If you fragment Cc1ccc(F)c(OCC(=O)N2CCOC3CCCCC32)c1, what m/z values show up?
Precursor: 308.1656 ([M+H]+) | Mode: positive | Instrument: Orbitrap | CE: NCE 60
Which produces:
- > 30 %: 72.0804 [C4H10N+]; 126.0910 [C7H12NO+]
- 5–30 %: 44.0493 [C2H6N+]; 55.0176 [C3H3O+]; 55.0540 [C4H7+]; 56.0492 [C3H6N+]; 79.0539 [C6H7+]; 81.0695 [C6H9+]; 85.0519 [C4H7NO+]; 86.0597 [C4H8NO+]; 91.0539 [C7H7+]; 96.0440 [C5H6NO+]; 109.0445 [C7H6F+]; 111.0601 [C7H8F+]; 139.0550 [C8H8FO+]
- ≤ 5 %: 60.0441 [C2H6NO+]; 72.0441 [C3H6NO+]; 86.0359 [C4H6O2+]; 98.0597 [C5H8NO+]; 98.0961 [C6H12N+]
